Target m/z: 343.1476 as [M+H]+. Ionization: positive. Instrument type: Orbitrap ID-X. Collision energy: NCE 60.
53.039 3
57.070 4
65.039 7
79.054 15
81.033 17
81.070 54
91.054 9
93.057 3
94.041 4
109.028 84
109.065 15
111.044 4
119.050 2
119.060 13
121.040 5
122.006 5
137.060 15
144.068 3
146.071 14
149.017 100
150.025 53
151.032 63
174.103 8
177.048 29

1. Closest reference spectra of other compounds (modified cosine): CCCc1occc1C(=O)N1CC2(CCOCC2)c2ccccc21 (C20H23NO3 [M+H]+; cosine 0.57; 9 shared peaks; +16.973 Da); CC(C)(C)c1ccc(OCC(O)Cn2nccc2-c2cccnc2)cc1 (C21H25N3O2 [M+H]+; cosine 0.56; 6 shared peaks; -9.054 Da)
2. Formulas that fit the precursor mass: C10H24FN6O2PS (0.0 ppm), C19H22N2O2S (+0.4 ppm), C9H23FN8OS2 (-5.0 ppm); 34 CHNOPSFCl formulas within 5 ppm
3. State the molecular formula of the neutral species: C19H22N2O2S
4. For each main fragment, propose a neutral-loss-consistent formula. 177.048 C9H9N2S+, 151.032 C7H7N2S+, 150.025 C7H6N2S+, 149.017 C7H5N2S+, 109.065 C7H9O+, 109.028 C6H5O2+, 81.070 C6H9+, 81.033 C5H5O+
5. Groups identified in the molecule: thioether; benzene ring; imidazole
6. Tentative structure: CCC(C)Oc1ccc(OCCSc2nc3ccccc3[nH]2)cc1
